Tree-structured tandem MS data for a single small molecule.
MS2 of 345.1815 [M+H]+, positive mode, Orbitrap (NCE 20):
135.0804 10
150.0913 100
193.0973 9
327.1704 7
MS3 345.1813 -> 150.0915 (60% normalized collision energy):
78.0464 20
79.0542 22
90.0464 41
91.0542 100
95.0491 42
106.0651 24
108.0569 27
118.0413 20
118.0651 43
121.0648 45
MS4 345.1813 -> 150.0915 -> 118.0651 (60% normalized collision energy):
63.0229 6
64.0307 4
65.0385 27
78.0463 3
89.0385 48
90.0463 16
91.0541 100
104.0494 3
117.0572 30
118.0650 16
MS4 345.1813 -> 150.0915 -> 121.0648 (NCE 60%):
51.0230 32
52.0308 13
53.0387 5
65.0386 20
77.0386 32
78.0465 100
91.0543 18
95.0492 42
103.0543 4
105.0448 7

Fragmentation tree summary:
C19H25N2O4+ -(C10H13NO3)-> C9H12NO+ -(CH4O)-> C8H8N+
C19H25N2O4+ -(C10H13NO3)-> C9H12NO+ -(CH3N)-> C8H9O+
1. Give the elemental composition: C19H24N2O4
2. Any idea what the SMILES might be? c1ccc(OC)cc1C(O)CNC(=O)NC(C)c1cccc(OC)c1
